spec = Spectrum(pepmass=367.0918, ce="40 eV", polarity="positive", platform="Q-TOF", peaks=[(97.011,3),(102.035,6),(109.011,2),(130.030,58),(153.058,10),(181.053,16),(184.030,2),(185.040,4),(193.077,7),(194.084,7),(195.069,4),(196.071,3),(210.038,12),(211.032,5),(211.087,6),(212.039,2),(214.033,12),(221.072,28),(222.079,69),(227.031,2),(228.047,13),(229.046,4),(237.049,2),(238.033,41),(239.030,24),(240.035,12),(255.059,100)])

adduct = [M+H]+
formula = C20H15FN2O2S
smiles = O=c1c2ccccc2c(-c2cccs2)nn1CCOc1ccccc1F
